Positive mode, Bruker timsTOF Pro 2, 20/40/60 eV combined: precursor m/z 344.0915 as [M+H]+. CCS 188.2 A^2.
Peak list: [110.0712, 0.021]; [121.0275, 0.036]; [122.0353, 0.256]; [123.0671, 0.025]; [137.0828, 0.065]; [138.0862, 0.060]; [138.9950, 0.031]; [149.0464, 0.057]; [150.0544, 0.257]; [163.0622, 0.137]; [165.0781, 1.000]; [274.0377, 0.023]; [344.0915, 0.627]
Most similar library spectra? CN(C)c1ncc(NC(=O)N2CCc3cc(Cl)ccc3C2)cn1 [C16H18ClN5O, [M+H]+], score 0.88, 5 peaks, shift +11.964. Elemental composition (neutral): C16H14ClN5O2. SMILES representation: CN(C)c1ncc(NC(=O)c2cc(-c3cccc(Cl)c3)on2)cn1.
